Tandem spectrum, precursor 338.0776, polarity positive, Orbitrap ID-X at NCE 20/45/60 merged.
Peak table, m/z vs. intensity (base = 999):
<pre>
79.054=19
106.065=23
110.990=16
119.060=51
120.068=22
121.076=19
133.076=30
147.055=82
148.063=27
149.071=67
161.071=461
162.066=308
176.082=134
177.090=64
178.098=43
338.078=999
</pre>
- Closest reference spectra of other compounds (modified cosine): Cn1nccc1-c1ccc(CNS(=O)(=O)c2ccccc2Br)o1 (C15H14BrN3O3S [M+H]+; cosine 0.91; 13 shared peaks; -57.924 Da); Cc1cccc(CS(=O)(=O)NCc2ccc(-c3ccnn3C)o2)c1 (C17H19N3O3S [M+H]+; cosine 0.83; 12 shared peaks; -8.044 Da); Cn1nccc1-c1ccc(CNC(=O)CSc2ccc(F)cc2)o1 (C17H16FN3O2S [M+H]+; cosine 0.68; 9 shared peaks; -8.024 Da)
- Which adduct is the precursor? [M+H]+
- Which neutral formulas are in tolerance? C10H11N9O3S (-0.7 ppm), C12H14F3N3O3S (-1.4 ppm), C8H18Cl2FN5O4 (-4.9 ppm); 44 CHNOPSFCl formulas within 5 ppm
- Best-fit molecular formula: C12H14F3N3O3S
- Which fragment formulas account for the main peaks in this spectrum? 178.098 C9H12N3O+, 177.090 C9H11N3O+, 176.082 C9H10N3O+, 162.066 C8H8N3O+, 161.071 C9H9N2O+, 149.071 C8H9N2O+, 147.055 C8H7N2O+, 119.060 C7H7N2+
- Best-matching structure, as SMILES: n1(C)nccc1-c1ccc(CNS(=O)(=O)CCC(F)(F)F)o1
